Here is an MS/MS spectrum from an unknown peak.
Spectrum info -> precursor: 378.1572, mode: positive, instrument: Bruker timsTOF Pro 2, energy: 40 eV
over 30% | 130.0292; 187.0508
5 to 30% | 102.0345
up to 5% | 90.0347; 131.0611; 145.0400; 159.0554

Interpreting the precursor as [M+H]+ gives M = 378.1572 - 1.0073, i.e. 377.1499 Da.
Within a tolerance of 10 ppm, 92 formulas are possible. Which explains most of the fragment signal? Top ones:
C17H20FN5O4 0.0 ppm, 100%
C15H22F3N5OS +0.6 ppm, 100%
C18H24N3O4P -1.4 ppm, 100%
C19H24ClN3O3 -1.8 ppm, 100%
C20H19N5O3 +3.0 ppm, 100%
Result: C20H19N5O3 (+3.0 ppm, RDBE 14). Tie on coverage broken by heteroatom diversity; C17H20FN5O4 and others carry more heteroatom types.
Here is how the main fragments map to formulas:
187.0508 C10H7N2O2+, loss of C10H13N3O
130.0292 C8H4NO+, loss of C12H16N4O2
102.0345 C7H4N+, loss of C13H16N4O3
What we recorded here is 1-[2-(3-methyl-1,2,4-oxadiazol-5-yl)benzoyl]-4-(pyridine-2-carbonyl)piperazine, with formula C20H19N5O3 and SMILES C(=O)(c1ccccc1-c1nc(C)no1)N1CCN(C(=O)c2ccccn2)CC1.
